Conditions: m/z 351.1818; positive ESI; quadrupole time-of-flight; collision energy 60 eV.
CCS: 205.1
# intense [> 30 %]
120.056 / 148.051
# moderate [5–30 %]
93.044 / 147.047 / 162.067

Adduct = [M+H-NH3]+
Formula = C20H25N5O2
Smiles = Cc1oc(-c2cnn(C)c2)nc1C(=O)NCC(N)c1ccc(C(C)C)cc1
